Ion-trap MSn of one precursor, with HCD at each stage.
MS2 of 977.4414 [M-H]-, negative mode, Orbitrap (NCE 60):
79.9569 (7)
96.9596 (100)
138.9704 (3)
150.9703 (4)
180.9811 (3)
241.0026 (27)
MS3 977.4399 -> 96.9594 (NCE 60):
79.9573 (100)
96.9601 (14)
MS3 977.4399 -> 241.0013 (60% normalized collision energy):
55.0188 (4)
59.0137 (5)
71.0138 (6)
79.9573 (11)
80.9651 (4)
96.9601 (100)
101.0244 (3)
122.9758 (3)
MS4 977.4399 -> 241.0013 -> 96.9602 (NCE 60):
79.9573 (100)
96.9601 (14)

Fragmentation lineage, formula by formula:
C46H73O20S- -(C46H72O16)-> HO4S-
C46H73O20S- -(C40H64O12)-> C6H9O8S- -(C6H8O4)-> HO4S-
Formula	C46H74O20S
Class	Lipids and lipid-like molecules / Prenol lipids
Np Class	Terpenoids > Triterpenoids
Smiles	CC(C)=CC1COC23CC4(CO2)C(CCC2C5(C)CCC(OC6OCC(O)C(OC7OC(COS(=O)(=O)O)C(O)C(O)C7O)C6OC6OC(CO)C(O)C6O)C(C)(C)C5CCC24C)C3C1(C)O
Name	Bacopaside I
